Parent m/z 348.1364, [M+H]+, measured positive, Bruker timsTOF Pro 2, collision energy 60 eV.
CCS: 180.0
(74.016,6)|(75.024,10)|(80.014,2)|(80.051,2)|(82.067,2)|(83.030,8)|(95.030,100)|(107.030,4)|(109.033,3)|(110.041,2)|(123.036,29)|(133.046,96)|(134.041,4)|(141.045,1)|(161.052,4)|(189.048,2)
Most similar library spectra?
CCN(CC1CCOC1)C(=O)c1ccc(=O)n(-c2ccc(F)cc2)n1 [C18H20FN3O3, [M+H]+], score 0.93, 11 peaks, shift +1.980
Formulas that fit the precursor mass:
C15H23FNO5P (-1.9 ppm), C17H18FN3O4 (+2.8 ppm), C15H23F2N3S2 (-2.9 ppm); 74 CHNOPSFCl formulas within 10 ppm
Top-ranked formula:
C17H18FN3O4
Parent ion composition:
C17H19FN3O4+
Annotate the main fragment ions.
161.052 C9H6FN2+, 95.030 C6H4F+
Deduced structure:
COC1CC(CO)N(C(=O)c2ccc(=O)n(-c3ccccc3F)n2)C1
